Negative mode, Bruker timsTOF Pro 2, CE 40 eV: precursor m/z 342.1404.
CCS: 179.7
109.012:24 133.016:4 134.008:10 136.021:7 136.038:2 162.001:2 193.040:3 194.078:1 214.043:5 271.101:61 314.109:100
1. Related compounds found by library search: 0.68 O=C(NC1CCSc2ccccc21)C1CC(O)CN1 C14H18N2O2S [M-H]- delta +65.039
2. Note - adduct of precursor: [M-H]-
3. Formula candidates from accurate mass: C17H21N5OS (+2.9 ppm), C9H25N7O3S2 (+4.8 ppm), C12H26ClN3O6 (-9.7 ppm); 50 CHNOPSFCl formulas within 10 ppm
4. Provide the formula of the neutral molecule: C17H21N5OS
5. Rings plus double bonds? 10
6. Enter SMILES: CN(Cc1nnc2n1CCC2)C(=O)NC1CCSc2ccccc21
